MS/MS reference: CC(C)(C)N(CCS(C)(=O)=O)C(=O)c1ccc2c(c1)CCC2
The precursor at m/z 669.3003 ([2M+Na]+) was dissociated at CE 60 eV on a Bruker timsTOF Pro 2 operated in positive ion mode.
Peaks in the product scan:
188.107: 100; 244.167: 5; 290.082: 50
